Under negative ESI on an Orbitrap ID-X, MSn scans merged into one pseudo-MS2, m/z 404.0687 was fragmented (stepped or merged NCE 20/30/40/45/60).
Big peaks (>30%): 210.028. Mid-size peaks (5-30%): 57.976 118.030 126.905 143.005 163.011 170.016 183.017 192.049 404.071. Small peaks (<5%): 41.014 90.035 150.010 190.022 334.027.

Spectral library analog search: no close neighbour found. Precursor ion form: [M-H]-. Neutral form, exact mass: 405.0759. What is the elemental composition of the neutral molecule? C19H14F3N3O2S. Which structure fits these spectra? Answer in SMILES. CC1(C)C(=O)N(c2ccc(C#N)c(C(F)(F)F)c2)C(=S)N1c1ccc(O)cc1.
